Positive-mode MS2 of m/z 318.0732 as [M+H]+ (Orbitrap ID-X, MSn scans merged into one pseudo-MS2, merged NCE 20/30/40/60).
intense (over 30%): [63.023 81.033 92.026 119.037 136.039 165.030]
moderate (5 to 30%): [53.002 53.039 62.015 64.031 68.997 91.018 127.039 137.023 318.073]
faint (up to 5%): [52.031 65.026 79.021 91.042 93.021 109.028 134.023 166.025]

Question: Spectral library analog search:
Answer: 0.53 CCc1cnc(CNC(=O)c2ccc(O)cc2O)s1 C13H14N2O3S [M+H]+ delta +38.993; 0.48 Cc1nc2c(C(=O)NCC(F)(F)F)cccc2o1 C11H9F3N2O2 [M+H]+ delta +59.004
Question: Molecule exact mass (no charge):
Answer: 317.0648
Question: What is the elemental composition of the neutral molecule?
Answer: C14H11N3O6
Question: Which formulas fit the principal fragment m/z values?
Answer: 165.030 C7H5N2O3+; 92.026 C6H4O+; 81.033 C5H5O+
Question: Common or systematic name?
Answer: Neuraminidase-IN-1
Question: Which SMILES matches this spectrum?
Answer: Oc1cc(O)cc(C(=O)NN=Cc2ccc(O)c([N+](=O)[O-])c2)c1
